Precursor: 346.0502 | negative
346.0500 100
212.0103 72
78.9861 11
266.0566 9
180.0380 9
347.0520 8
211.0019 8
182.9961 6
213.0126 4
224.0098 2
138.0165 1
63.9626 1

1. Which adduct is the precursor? [M-H]-
2. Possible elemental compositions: C13H15F2N3O2S2 (+0.3 ppm), C8H10F5N7OS (-3.7 ppm), C13H10FN7O2S (-7.5 ppm), C8H13F3N5O5P (-9.1 ppm); 106 CHNOPSFCl formulas within 10 ppm
3. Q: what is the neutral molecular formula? C13H15F2N3O2S2
4. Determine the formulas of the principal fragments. 266.0566 C12H10F2N3S-; 212.0103 C8H4F2N3S-; 180.0380 C8H4F2N3-; 78.9861 CH3O2S-
5. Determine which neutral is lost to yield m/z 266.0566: CH4O2S
6. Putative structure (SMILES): CC(CSc1n[nH]c(-c2cc(F)cc(F)c2)n1)CS(C)(=O)=O
7. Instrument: Bruker timsTOF Pro 2
8. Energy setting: stepped 20/40/60 eV
9. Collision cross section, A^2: 174.1
